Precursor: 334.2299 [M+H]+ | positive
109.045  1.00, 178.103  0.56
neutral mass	333.2216
formula	C19H28FN3O
diagnostic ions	109.045 = fluorobenzyl
name	1-(1-{1-[(4-fluorophenyl)methyl]pyrrolidine-2-carbonyl}piperidin-3-yl)ethan-1-amine
smiles	CC(N)C1CCCN(C(=O)C2CCCN2Cc2ccc(F)cc2)C1
instrument	Bruker timsTOF Pro 2
collision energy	40 eV
ccs	177.6
